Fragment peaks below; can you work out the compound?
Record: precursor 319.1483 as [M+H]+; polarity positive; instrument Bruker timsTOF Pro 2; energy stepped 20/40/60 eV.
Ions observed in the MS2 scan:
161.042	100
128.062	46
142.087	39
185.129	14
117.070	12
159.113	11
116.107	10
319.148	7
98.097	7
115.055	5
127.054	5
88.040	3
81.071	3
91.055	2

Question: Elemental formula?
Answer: C17H22N2O2S
Question: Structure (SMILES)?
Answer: c12ccccc1c(C(C)NC(=O)N1CCCC(CO)C1)cs2
